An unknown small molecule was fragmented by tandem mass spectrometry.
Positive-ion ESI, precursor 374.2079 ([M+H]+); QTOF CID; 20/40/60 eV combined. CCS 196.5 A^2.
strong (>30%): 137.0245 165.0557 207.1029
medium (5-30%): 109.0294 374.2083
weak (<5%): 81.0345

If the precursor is [M+H]+, then M = 374.2079 - 1.0073 = 373.2006 Da.
Searched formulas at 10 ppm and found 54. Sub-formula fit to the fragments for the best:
C13H27N9O2S -0.6 ppm, 100%
C20H27N3O4 +1.3 ppm, 100%
C17H28FN3O5 -1.8 ppm, 100%
C10H25F2N9O4 +2.3 ppm, 100%
C18H32NO5P -3.2 ppm, 100%
Fragment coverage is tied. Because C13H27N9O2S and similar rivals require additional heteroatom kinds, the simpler C20H27N3O4 is chosen (+1.3 ppm; RDBE 9).
My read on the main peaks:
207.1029 C12H15O3+, loss of C8H13N3O
165.0557 C9H9O3+, loss of C11H19N3O
109.0294 C6H5O2+, loss of C14H23N3O2
We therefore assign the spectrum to CCCOc1ccc(C(=O)N2CCOC(Cn3cccn3)C2)cc1OCC, a compound of formula C20H27N3O4.
